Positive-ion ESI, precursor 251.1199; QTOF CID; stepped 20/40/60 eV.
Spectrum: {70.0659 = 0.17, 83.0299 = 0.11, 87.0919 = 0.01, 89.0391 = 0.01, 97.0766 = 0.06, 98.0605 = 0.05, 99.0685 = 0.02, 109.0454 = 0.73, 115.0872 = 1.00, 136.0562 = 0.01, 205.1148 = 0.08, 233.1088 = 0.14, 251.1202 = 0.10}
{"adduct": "[M+H]+", "precursor_ion": "C13H16FN2O2+", "fragments": "233.1088 C13H14FN2O+; 205.1148 C12H14FN2+; 115.0872 C5H11N2O+; 109.0454 C7H6F+; 70.0659 C4H8N+", "diagnostic_ions": "109.0454 = fluorobenzyl", "formula": "C13H15FN2O2", "rdbe": "7", "smiles": "O=C(Cc1cccc(F)c1)NC1CCCNC1=O", "name": "2-(3-fluorophenyl)-N-(2-oxopiperidin-3-yl)acetamide"}
